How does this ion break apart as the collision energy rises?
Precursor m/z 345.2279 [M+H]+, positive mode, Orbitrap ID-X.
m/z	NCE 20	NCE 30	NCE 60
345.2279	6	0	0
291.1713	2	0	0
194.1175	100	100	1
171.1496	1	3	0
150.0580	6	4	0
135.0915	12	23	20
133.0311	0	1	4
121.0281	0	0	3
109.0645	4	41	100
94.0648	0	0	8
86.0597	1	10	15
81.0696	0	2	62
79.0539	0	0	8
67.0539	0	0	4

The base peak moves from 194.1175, C11H16NO2+, at the lowest energy to 109.0645, C7H9O+, at the highest.
fragments: 194.1175 C11H16NO2+; 135.0915 C8H11N2+; 109.0645 C7H9O+; 86.0597 C4H8NO+; 81.0696 C6H9+
formula: C19H28N4O2
smiles: Cn1nc(C2CC2)cc1CNC(=O)C1CCCCC1N1CCCC1=O
